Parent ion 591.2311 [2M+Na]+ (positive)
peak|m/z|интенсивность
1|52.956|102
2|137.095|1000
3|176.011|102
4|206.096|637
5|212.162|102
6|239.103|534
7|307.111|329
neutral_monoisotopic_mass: 284.1195. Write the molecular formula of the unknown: C13H20N2O3S. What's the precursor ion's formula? C26H40N4NaO6S2+. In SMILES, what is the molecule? COCc1ncsc1C(=O)NC1CCCCC1OC. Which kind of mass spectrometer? Bruker timsTOF Pro 2. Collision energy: 60 eV.
